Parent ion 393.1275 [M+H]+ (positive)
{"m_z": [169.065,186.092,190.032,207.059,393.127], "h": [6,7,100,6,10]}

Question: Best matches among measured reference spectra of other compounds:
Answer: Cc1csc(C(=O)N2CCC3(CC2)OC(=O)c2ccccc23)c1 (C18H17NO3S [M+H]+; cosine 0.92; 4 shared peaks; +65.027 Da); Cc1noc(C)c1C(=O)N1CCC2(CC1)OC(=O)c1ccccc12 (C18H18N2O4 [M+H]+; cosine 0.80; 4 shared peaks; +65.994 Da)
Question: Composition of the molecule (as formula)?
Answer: C22H20N2O3S
Question: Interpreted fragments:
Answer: 207.059 C10H11N2OS+; 190.032 C10H8NOS+; 186.092 C12H12NO+
Question: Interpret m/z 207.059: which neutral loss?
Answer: C12H10O2
Question: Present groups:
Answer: lactone; amide; benzene ring; piperidine; thiazole
Question: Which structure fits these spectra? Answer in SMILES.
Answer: CCc1nc2ccc(C(=O)N3CCC4(CC3)OC(=O)c3ccccc34)cc2s1
Question: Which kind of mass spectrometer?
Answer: Orbitrap ID-X
Question: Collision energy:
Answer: NCE 30
